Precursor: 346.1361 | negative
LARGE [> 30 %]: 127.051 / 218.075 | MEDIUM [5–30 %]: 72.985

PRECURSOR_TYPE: [M-H]-
Formulas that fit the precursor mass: C14H28Cl2FNO3 (+1.0 ppm), C24H17N3 (+3.3 ppm), C16H21N5O2S (+5.1 ppm), C13H25ClF3N3S (+6.9 ppm), C11H21F4N5OS (+8.9 ppm); 63 CHNOPSFCl formulas within 10 ppm
Molecular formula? C16H21N5O2S
Notes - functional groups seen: amide, urea, benzene ring
Compound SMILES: CCNC(=O)CNC(=O)Nc1nnc(C(C)(C)c2ccccc2)s1
Putative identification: N-ethyl-2-({[5-(2-phenylpropan-2-yl)-1,3,4-thiadiazol-2-yl]carbamoyl}amino)acetamide
MS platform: Bruker timsTOF Pro 2
CE: 40 eV
CCS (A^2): 202.6
